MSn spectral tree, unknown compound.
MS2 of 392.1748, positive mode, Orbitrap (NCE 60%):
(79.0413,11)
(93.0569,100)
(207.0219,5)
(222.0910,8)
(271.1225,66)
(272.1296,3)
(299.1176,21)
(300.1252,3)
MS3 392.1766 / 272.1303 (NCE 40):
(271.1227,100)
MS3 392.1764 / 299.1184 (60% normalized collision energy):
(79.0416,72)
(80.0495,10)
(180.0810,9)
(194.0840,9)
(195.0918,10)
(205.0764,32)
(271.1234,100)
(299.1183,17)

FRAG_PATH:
C26H22N3O+, minus C7H6NO gives C19H16N2+
C26H22N3O+, minus C6H7N gives C20H15N2O+
- Ion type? [M+H]+
- Chemical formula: C26H21N3O
- To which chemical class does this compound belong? Organoheterocyclic compounds > Indoles and derivatives
- Name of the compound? Linopirdine
- Elucidated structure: O=C1N(c2ccccc2)c2ccccc2C1(Cc1ccncc1)Cc1ccncc1
